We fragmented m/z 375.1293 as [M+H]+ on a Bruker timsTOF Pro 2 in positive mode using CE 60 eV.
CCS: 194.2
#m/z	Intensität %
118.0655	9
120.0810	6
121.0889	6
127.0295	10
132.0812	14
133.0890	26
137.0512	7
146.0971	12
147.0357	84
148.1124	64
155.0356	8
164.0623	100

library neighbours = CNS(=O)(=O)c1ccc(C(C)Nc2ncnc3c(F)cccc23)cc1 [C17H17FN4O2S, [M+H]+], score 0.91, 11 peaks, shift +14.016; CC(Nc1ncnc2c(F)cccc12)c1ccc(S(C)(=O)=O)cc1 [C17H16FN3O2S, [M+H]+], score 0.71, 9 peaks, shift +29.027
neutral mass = 374.1213
candidate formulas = C18H19FN4O2S (+2.0 ppm), C17H24ClFN2O2S (-2.9 ppm), C14H27FO6S2 (-3.4 ppm), C11H23ClN4O8 (+4.2 ppm); 118 CHNOPSFCl formulas within 10 ppm
formula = C18H19FN4O2S
precursor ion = C18H20FN4O2S+
fragments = 164.0623 C8H7FN3+, 147.0357 C8H4FN2+, 127.0295 C8H3N2+, 120.0810 C8H10N+, 118.0655 C8H8N+
groups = sulfonamide, benzene ring, pyrimidine, aryl fluoride
smiles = CC(Nc1ncnc2c(F)cccc12)c1ccc(S(=O)(=O)N(C)C)cc1
